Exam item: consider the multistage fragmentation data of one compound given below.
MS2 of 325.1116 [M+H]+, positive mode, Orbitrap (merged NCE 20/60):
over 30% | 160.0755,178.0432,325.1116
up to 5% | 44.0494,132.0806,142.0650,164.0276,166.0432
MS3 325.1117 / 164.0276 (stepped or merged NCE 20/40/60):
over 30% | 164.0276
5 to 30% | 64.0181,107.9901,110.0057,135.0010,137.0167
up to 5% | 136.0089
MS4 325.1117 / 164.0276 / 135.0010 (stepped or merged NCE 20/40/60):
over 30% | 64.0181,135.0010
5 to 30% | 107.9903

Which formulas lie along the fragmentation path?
C17H17N4OS+, minus C10H11NO gives C7H6N3S+, minus CH3N gives C6H3N2S+
1. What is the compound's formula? C17H16N4OS
2. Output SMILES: O=c1cccc2n1CC1CC2CN(c2ncnc3ccsc23)C1
